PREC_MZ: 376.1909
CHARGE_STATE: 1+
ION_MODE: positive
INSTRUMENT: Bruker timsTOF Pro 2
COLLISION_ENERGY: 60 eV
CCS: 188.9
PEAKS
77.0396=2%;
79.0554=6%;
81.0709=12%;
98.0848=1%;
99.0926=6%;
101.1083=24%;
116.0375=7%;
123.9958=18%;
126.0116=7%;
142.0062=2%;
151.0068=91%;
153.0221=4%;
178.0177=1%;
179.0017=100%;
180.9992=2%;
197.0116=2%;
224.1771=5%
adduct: [M+H]+
formula: C19H26ClN5O
smiles: CN1CCN(C2CCC(NC(=O)c3ncc4cc(Cl)ccn34)CC2)CC1
